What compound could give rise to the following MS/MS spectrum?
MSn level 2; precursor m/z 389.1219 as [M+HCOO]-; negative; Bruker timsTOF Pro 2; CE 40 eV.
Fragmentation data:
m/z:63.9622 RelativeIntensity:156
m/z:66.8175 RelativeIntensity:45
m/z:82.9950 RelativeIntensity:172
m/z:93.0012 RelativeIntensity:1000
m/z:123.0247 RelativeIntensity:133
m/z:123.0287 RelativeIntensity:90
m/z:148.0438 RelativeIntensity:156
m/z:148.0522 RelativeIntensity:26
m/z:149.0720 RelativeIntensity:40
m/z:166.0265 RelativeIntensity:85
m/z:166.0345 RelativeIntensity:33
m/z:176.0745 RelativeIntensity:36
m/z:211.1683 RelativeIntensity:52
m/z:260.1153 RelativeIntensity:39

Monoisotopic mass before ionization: 344.1228
Assign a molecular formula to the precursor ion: C16H25N2O5S2-
Can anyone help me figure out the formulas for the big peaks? 93.0012 C2H5O2S-; 82.9950 C4H3S-; 63.9622 O2S-
Which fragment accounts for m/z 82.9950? C4H3S-
Neutral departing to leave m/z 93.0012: C14H20N2O3S
Write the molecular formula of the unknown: C15H24N2O3S2
Number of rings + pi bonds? 5
Which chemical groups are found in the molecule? sulfone; urea; piperidine; thiophene
Candidate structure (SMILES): CCC(NC(=O)N1CCC(S(=O)(=O)CC)CC1)c1cccs1
So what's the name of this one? 4-(ethanesulfonyl)-N-[1-(thiophen-2-yl)propyl]piperidine-1-carboxamide
